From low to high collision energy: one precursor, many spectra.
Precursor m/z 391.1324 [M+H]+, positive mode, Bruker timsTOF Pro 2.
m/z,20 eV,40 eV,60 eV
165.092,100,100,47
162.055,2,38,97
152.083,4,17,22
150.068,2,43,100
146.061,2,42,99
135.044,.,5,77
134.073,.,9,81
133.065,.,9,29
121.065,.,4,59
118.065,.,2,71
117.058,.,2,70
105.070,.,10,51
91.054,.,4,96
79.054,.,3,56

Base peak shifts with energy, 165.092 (C10H13O2+) first, then 150.068 (C9H10O2+) at the top of the ramp.
1. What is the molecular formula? C19H22N2O5S
2. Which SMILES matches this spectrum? COc1ccc(CCNS(=O)(=O)c2ccc3c(c2)CC(=O)N3C)cc1OC
